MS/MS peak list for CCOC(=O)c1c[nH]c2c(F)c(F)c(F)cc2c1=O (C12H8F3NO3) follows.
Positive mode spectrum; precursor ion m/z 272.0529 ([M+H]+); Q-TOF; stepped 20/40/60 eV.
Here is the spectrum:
143.0108 30 | 150.0153 4 | 170.0217 37 | 182.0216 9 | 198.0167 14 |
226.0116 100 | 272.0529 4
